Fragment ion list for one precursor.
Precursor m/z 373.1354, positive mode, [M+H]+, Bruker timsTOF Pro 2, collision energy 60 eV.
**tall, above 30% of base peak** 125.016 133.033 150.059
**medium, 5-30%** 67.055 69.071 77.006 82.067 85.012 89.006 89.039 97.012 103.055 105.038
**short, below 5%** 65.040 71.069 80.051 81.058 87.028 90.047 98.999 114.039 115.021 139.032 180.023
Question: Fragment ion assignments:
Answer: 150.059 C5H12NO2S+, 133.033 C5H9O2S+, 85.012 C4H5S+, 82.067 C5H8N+, 67.055 C5H7+
Question: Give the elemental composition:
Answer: C17H25ClN2O3S
Question: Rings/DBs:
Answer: 6
Question: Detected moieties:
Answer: sulfone; urea; benzene ring; aryl chloride
Question: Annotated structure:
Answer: CC(C)C(CNC(=O)NCC1CCCS1(=O)=O)c1ccc(Cl)cc1
